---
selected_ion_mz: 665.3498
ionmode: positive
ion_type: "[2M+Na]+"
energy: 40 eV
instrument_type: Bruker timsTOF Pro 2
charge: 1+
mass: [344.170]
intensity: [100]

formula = C15H23N5O3
fragments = 344.170 C15H23N5NaO3+
